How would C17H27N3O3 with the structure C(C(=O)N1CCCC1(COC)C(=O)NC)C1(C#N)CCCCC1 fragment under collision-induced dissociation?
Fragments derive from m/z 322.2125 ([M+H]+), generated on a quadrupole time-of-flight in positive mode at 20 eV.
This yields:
peak_mz:322.2136; i:0.061 | peak_mz:292.1742; i:0.022 | peak_mz:291.1783; i:0.223 | peak_mz:290.1873; i:0.574 | peak_mz:263.1761; i:1.000 | peak_mz:173.1295; i:0.022 | peak_mz:114.0923; i:0.303
Collision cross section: 173.2
